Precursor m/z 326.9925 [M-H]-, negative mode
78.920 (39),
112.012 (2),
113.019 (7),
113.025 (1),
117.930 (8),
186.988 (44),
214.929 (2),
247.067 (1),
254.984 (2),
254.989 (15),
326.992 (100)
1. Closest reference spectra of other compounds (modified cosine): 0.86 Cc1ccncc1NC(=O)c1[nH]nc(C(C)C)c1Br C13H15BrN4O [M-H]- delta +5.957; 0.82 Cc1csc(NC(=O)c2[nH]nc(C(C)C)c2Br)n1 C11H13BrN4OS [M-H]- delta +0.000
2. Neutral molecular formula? C11H13BrN4OS
3. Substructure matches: amide; pyrazole; thiazole; aryl bromide
4. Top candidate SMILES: Cc1cnc(NC(=O)c2[nH]nc(C(C)C)c2Br)s1
5. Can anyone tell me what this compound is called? 4-bromo-N-(5-methyl-1,3-thiazol-2-yl)-3-(propan-2-yl)-1H-pyrazole-5-carboxamide
6. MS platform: Bruker timsTOF Pro 2
7. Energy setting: stepped 20/40/60 eV
8. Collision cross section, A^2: 166.9
